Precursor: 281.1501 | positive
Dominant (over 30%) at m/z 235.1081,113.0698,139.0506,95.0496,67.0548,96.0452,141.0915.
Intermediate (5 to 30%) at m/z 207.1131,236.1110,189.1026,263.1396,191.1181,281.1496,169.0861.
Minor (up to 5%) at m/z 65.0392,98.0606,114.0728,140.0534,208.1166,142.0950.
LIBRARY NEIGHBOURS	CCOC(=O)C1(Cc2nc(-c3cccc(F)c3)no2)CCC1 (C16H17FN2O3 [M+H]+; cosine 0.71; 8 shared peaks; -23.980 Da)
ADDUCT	[M+H]+
CANDIDATE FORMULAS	C14H20N2O4 (+1.8 ppm), C17H19F3 (-3.8 ppm), C12H25O5P (-4.1 ppm); 18 CHNOPSFCl formulas within 10 ppm
FORMULA	C14H20N2O4
FRAGMENTS	235.1081 C12H15N2O3+; 207.1131 C11H15N2O2+; 141.0915 C8H13O2+; 139.0506 C6H7N2O2+; 113.0698 C5H9N2O+; 96.0452 C5H6NO+; 95.0496 C6H7O+; 67.0548 C5H7+
SMILES	CCOC(=O)C1(C(=O)NCc2cc(C)on2)CCCC1
INSTRUMENT	Bruker timsTOF Pro 2
COLLISION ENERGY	20/40/60 eV combined
CCS	164.9
